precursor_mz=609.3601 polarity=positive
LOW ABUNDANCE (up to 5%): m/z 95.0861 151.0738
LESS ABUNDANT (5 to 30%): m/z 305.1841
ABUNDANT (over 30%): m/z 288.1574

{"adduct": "[2M+H]+", "formula": "C15H23F3N2O", "groups": "amide; primary amine; trifluoromethyl", "smiles": "C(F)(F)(F)C1(CNC(=O)C2CC3CC(N)C3C2)CCCC1", "instrument": "Bruker timsTOF Pro 2", "collision_energy": "40 eV", "ccs": "242.9"}
